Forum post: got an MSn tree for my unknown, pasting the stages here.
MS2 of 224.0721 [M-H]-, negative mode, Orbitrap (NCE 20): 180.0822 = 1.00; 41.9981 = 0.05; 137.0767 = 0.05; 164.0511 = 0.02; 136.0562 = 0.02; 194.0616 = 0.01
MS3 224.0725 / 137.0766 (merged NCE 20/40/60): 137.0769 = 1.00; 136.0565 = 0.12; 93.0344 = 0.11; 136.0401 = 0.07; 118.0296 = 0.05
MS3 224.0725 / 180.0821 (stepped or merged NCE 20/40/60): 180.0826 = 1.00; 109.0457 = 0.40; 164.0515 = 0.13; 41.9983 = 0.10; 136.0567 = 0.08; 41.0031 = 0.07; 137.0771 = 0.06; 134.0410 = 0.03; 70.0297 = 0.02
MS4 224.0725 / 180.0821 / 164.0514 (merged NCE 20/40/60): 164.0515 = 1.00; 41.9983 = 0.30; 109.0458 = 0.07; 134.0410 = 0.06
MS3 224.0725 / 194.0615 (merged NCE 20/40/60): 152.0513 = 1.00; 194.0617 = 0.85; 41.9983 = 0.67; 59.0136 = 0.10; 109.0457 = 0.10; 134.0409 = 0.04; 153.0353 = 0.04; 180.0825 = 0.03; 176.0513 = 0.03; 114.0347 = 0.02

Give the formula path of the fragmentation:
C11H11FNO3-, minus CO2 gives C10H11FNO-, minus CH4 gives C9H7FNO-
C11H11FNO3-, minus CH2O gives C10H9FNO2-
Formula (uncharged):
C11H12FNO3
Structural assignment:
CC(=O)NC(C(=O)O)c1ccc(F)c(C)c1
